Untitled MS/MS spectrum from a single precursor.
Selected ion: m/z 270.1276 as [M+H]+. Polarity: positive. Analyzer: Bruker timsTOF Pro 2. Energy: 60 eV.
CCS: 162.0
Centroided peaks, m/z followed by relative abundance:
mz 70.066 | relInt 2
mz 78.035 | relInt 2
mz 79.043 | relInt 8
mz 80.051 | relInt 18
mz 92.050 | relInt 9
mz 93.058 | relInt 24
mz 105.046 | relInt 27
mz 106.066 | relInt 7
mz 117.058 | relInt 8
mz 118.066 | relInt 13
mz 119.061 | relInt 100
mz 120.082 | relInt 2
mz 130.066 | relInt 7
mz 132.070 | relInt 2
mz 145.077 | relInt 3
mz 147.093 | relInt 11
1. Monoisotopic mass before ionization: 269.1198
2. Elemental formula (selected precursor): C12H20N3O2S+
3. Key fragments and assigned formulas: 119.061 C7H7N2+; 105.046 C6H5N2+; 93.058 C6H7N+
4. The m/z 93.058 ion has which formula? C6H7N+
5. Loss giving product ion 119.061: C5H13NO2S
6. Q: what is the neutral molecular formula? C12H19N3O2S
7. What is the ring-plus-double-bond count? 5
8. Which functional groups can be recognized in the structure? sulfonamide; pyridine; pyrrolidine
9. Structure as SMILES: CC(C)NS(=O)(=O)N1CCCC1c1cccnc1
